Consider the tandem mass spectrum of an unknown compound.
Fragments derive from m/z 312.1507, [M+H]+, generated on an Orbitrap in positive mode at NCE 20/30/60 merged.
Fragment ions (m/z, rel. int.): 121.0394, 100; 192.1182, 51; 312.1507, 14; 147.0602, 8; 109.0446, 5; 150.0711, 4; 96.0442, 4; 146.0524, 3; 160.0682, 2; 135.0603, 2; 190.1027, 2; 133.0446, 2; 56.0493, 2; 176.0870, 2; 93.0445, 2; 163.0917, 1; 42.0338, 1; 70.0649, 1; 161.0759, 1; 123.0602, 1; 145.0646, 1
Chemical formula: C18H18FN3O
Annotated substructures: urea; benzene ring; pyridine; aryl fluoride
Compound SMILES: O=C(Nc1ccncc1)N1CCC(=Cc2ccccc2F)CC1
